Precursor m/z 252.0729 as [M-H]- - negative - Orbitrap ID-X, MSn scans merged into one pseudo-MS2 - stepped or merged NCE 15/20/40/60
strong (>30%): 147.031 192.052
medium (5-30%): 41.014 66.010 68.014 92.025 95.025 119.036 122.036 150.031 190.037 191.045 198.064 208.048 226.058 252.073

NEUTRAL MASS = 253.0811
FORMULA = C9H11N5O4
PRECURSOR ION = C9H10N5O4-
FRAGMENTS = 192.052 C7H6N5O2-; 191.045 C7H5N5O2-; 190.037 C7H4N5O2-; 147.031 C6H3N4O-; 119.036 C5H3N4-
RDBE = 7
CLASS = Pteridines and derivatives / Pterins and derivatives
GROUPS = alcohol, pyrimidine
SMILES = Nc1nc(=O)c2nc(C(O)C(O)CO)cnc2[nH]1
NAME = neopterin
